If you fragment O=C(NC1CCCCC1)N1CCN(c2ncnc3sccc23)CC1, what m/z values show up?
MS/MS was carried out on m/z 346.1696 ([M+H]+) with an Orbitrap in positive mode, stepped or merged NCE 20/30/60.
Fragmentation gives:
strong (>30%): 178.043 [C8H8N3S+] 221.086 [C10H13N4S+]
medium (5-30%): 70.065 [C4H8N+] 151.033 204.059 [C10H10N3S+] 346.169 [C17H24N5OS+]
weak (<5%): 152.028 [C6H6N3S+] 247.065 [C11H11N4OS+]
